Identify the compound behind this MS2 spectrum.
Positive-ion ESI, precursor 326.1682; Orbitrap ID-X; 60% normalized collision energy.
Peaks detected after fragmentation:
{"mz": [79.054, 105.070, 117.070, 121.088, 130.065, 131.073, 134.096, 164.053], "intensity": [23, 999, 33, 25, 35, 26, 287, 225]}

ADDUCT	[M+H]+
NEUTRAL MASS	325.1613
PRECURSOR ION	C19H24N3S+
FRAGMENTS	164.053 C9H10NS+; 134.096 C9H12N+; 130.065 C9H8N+; 117.070 C9H9+; 105.070 C8H9+
FORMULA	C19H23N3S
RDBE	10
GROUPS	tertiary amine, aniline nitrogen, benzene ring
SMILES	Cc1cccc(N2CN(CCc3ccccc3)CNC2=S)c1C
